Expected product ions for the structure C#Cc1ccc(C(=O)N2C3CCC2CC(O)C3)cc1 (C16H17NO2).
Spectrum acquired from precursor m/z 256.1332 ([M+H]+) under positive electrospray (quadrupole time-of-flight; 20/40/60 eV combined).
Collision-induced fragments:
peak_mz: [68.051, 74.016, 75.024, 77.040, 91.055, 93.070, 101.039, 103.055, 126.092, 129.035, 146.061, 256.134]
rel_int: [5, 2, 9, 6, 5, 3, 34, 4, 3, 45, 3, 100]
Ion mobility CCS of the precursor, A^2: 160.6
